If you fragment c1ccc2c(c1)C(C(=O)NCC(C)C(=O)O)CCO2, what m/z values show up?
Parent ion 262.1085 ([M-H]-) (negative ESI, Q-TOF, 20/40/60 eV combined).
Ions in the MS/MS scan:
strong (>30%): 102.0552 [C4H8NO2-] 262.1081 [C14H16NO4-]
medium (5-30%): 133.0656 [C9H9O-]
weak (<5%): 176.0715 [C10H10NO2-] 73.0283 [C3H5O2-]
CCS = 231.6
